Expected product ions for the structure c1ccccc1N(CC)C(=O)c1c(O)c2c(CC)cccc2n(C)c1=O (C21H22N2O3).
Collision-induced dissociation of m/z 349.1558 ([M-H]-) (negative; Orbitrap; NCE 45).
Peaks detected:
120.0814 100 C8H10N-
118.0657 22 C8H8N-
92.0501 18 C6H6N-
93.0341 5
202.0865 3 C12H12NO2-
228.0661 2 C13H10NO3-
200.0710 2 C12H10NO2-
